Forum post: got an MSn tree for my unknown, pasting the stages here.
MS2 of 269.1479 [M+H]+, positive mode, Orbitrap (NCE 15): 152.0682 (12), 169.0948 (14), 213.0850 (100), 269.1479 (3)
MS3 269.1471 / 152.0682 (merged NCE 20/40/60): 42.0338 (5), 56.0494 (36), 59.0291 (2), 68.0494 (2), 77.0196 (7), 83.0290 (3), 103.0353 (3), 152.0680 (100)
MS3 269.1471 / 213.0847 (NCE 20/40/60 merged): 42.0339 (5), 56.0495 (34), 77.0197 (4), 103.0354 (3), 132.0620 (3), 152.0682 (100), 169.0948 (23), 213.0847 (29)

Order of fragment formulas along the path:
C11H20F3N2O2+, minus C5H11NO2 gives C6H9F3N+
C11H20F3N2O2+, minus C4H8 gives C7H12F3N2O2+
Question: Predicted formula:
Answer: C11H19F3N2O2
Question: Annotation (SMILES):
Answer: CC(C)(C)OC(=O)NC1CNCC(C(F)(F)F)C1
